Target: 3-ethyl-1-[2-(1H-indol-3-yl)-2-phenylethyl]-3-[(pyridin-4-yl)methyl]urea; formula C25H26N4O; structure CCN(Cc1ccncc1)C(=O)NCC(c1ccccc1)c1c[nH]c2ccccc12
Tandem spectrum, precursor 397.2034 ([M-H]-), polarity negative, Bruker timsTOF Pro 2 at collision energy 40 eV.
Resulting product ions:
# over 30%
128.0501 [C9H6N-], 205.0897 [C15H11N-], 206.0977 [C15H12N-]
# 5 to 30%
77.0406 [C6H5-], 78.0342 [C5H4N-], 218.0963 [C16H12N-]
# up to 5%
116.0514 [C8H6N-], 204.0798 [C15H10N-], 261.0990
Ion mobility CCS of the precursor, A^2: 198.4
